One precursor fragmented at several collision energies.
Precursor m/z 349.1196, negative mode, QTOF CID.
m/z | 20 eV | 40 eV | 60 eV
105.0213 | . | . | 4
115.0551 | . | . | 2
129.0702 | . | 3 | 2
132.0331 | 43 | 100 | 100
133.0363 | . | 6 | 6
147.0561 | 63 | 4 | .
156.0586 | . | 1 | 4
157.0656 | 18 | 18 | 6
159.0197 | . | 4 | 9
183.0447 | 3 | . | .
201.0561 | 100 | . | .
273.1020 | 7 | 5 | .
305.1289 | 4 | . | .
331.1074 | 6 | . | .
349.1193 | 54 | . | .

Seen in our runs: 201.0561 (C12H9O3-) tops the low-energy scan, 132.0331 (C7H4N2O-) tops the high-energy scan.
ADDUCT: [M-H]-
FRAGMENTS: 201.0561 C12H9O3-, 157.0656 C11H9O-, 147.0561 C8H7N2O-, 132.0331 C7H4N2O-
FORMULA: C20H18N2O4
SMILES: COc1ccc(C#N)cc1NC(=O)CC1(C(=O)O)Cc2ccccc2C1
